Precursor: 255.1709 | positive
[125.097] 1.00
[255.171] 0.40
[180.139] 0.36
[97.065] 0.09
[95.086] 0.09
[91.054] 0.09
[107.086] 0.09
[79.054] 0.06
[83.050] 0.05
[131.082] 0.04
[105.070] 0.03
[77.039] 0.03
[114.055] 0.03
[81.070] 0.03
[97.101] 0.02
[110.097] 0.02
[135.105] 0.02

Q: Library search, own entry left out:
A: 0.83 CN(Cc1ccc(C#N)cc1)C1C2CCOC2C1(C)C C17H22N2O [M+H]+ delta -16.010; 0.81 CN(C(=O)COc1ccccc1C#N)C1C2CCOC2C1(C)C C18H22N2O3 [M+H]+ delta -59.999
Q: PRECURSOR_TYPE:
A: [M+H]+
Q: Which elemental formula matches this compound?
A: C13H22N2O3
Q: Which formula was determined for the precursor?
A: C13H23N2O3+
Q: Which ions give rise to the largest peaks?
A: 180.139 C11H18NO+; 125.097 C8H13O+; 107.086 C8H11+; 97.065 C6H9O+; 95.086 C7H11+; 91.054 C7H7+; 83.050 C5H7O+; 79.054 C6H7+
Q: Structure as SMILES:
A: COC(=O)N1CC(NC2C3CCOC3C2(C)C)C1
Q: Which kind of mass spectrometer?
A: Bruker timsTOF Pro 2
Q: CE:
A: stepped 20/40/60 eV
Q: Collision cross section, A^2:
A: 162.9
